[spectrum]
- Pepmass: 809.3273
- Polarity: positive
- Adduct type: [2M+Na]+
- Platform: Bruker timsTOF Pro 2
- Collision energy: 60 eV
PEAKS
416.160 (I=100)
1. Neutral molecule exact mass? 393.1689
2. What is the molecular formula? C22H23N3O4
